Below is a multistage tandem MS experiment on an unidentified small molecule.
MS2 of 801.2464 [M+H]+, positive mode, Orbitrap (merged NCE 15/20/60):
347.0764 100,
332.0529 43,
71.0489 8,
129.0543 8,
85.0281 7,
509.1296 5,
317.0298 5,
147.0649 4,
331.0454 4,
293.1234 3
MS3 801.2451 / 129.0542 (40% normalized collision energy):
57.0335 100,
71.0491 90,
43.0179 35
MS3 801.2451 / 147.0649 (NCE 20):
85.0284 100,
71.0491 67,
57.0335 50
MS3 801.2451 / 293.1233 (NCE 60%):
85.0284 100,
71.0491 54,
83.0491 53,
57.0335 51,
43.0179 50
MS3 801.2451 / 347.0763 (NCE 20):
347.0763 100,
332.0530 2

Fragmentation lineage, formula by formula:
C35H45O21+, minus C29H36O18 gives C6H9O3+
C35H45O21+, minus C29H34O17 gives C6H11O4+
C35H45O21+, minus C23H24O13 gives C12H21O8+
C35H45O21+, minus C18H30O13 gives C17H15O8+
Question: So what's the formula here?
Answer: C35H44O21
Question: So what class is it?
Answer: Flavonoids / Flavonoid glycosides
Question: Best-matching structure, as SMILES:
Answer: COc1cc(-c2oc3cc(O)c(OC)c(O)c3c(=O)c2OC2OC(COC3OC(C)C(O)C(O)C3O)C(O)C(O)C2OC2OC(C)C(O)C(O)C2O)ccc1O
